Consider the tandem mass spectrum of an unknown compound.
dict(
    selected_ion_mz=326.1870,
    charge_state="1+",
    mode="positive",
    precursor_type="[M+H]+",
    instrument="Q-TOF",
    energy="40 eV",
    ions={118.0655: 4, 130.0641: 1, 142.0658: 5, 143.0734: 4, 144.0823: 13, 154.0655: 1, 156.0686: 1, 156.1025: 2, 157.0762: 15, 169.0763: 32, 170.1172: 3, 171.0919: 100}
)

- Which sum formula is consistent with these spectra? C19H23N3O2
- List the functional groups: carboxylic acid, tertiary amine, pyridine, piperidine
- Molecular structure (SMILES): O=C(O)CCC1CCN(Cc2ccc(-c3ccccn3)nc2)CC1
